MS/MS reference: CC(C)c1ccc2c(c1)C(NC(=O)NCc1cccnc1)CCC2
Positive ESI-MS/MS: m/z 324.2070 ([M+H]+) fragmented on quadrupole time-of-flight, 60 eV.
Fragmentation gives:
80.049:80[C5H6N+] 91.054:164[C7H7+] 92.050:170[C6H6N+] 93.058:867[C6H7N+] 107.061:74[C6H7N2+] 129.070:52[C10H9+] 131.086:187[C10H11+] 135.056:999[C7H7N2O+]
